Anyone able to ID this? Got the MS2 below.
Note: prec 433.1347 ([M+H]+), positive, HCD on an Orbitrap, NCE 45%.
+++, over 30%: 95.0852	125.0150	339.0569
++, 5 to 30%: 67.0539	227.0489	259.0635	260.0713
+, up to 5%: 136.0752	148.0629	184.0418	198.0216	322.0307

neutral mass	432.1274
precursor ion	C22H26ClN2O3S+
fragments	339.0569 C15H16ClN2O3S+, 322.0307 C15H13ClNO3S+, 259.0635 C14H12ClN2O+, 198.0216 C8H8NO3S+, 136.0752 C8H10NO+, 125.0150 C7H6Cl+, 95.0852 C7H11+, 67.0539 C5H7+
diagnostic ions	125.0150 = chlorobenzyl
formula	C22H25ClN2O3S
rdbe	11
groups	amide; aniline nitrogen; sulfonamide; benzene ring; aryl chloride
smiles	CS(=O)(=O)N(Cc1ccccc1Cl)c1ccc(C(=O)NC2CC3CCC2C3)cc1
